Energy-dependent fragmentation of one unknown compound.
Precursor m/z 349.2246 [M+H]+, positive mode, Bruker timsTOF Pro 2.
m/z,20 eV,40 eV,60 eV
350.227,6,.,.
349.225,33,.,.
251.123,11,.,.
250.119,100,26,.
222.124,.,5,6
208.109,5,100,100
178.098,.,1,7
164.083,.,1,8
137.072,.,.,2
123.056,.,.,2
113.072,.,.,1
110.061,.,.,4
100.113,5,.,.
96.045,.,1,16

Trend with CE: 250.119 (C12H16N3O3+) dominant early, 208.109 (C10H14N3O2+) dominant late.
Annotate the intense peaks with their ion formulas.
250.119 C12H16N3O3+, 208.109 C10H14N3O2+, 96.045 C5H6NO+
Determine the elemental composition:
C18H28N4O3
Which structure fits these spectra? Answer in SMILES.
Cc1nc(N2CCOCC2)[nH]c(=O)c1CCC(=O)N1CCCC1(C)C
